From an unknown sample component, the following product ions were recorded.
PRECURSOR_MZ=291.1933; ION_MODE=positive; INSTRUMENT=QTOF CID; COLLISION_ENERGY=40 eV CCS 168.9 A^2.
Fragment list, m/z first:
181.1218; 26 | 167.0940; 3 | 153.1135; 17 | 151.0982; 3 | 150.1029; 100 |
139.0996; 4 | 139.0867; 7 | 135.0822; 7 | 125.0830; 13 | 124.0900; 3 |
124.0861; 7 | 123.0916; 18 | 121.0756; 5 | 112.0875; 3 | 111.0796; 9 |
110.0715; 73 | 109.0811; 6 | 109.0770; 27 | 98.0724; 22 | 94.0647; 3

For [M+H]+ the neutral molecule weighs 291.1933 - 1.0073 = 290.1860.
Neutral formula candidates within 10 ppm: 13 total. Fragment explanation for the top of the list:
C14H22N6O +1.8 ppm, 96%
C11H23FN6O2 -2.2 ppm, 65%
C12H27N4O2P -3.9 ppm, 63%
C11H26N6OS -9.8 ppm, 58%
Fragment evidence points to C14H22N6O; deviation +1.8 ppm, 7 rings plus double bonds.
Main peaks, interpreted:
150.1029 C8H12N3+, loss of C6H11N3O
123.0916 C7H11N2+, loss of C7H12N4O
110.0715 C5H8N3+, loss of C9H15N3O
109.0770 C6H9N2+, loss of C8H14N4O
98.0724 C4H8N3+, loss of C10H15N3O
Proposed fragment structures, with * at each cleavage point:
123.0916 *CC(*)c1c(C)n[nH]c1C
110.0715 *Cc1n[nH]c(CC)n1
109.0770 *C(*)c1c(C)n[nH]c1C
98.0724 *c1n[nH]c(CC)n1
Match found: C14H22N6O / CCc1nc(CN2CCOCC2c2c(C)n[nH]c2C)n[nH]1
